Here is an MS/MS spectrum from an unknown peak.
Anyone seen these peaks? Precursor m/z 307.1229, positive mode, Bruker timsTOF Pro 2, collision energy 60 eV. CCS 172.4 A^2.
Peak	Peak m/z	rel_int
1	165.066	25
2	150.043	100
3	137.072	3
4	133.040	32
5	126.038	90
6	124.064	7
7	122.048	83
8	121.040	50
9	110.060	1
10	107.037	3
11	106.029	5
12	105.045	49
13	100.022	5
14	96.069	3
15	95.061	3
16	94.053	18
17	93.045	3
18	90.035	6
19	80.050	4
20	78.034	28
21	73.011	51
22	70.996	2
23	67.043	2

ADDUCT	[M+H]+
FORMULA	C14H18N4O2S
SMILES	C(=O)(Nc1ccc(OC)nc1C)NC(C)c1ncc(C)s1
